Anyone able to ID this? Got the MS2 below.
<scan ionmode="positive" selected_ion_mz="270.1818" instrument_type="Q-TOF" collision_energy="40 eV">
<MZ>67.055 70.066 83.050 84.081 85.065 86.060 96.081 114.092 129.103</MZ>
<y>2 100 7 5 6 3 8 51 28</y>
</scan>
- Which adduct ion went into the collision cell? [M+H]+
- Main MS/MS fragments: 129.103 C6H13N2O+; 114.092 C6H12NO+; 96.081 C6H10N+; 83.050 C5H7O+; 70.066 C4H8N+
- List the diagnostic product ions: 70.066 = pyrrolinium (proline/pyrrolidine immonium)
- Top-ranked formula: C13H23N3O3
- Which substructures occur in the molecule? amide, secondary amine, pyrrolidine
- SMILES: CNC(=O)C1CCCN1C(=O)CNCC1CCCO1
